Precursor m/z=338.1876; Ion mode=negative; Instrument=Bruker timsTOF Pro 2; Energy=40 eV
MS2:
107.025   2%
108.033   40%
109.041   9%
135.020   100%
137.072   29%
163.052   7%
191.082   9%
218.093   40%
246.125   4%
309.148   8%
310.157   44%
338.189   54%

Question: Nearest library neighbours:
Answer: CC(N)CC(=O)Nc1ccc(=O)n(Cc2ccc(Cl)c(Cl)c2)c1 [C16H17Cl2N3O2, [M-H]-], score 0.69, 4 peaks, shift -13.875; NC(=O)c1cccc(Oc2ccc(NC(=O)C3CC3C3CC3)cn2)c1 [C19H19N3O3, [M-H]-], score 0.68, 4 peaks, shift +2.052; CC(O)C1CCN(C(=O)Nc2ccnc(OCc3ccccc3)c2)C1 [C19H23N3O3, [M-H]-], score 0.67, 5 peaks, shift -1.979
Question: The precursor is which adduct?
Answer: [M-H]-
Question: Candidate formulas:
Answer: C20H25N3O2 (+0.6 ppm), C10H23F2N9O2 (+1.8 ppm), C18H30NO3P (-4.3 ppm), C19H30ClNO2 (-4.8 ppm), C16H21N9 (+8.5 ppm); 28 CHNOPSFCl formulas within 10 ppm
Question: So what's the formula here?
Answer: C20H25N3O2
Question: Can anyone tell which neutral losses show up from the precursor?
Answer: C2H4 (ethylene) to 310.157
Question: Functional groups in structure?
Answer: amide; tertiary amine; benzene ring; pyridine; piperidine
Question: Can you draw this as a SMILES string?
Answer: CCn1cc(NC(=O)C2CCCN(Cc3ccccc3)C2)ccc1=O
